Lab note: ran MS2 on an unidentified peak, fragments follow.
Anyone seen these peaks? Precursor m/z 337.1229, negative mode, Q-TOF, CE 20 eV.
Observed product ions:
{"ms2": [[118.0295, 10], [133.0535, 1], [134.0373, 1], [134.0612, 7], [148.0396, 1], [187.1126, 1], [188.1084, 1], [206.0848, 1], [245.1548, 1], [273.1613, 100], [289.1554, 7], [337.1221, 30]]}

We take [M-H]-, so the intact neutral weighs 337.1229 + 1.0073 = 338.1302 Da.
Filtering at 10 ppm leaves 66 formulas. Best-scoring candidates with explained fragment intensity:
C16H22N2O4S +0.4 ppm, 100%
C11H23ClN6O2S +3.0 ppm, 93%
C10H23N6O3PS +3.5 ppm, 100%
C9H19FN8O3S +5.0 ppm, 99%
Coverage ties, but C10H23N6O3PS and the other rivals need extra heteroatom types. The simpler C16H22N2O4S is right (+0.4 ppm; RDBE 7).
Breaking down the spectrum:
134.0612 C8H8NO-, loss of C8H13NO3S
118.0295 C7H4NO-, loss of C9H17NO3S
Give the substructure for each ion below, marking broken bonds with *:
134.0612 *Cc1noc2ccccc12
118.0295 *c1noc2ccccc12
The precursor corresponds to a C16H22N2O4S species with structure CC1(C)CC(NS(=O)(=O)Cc2noc3ccccc23)C(C)(C)O1.
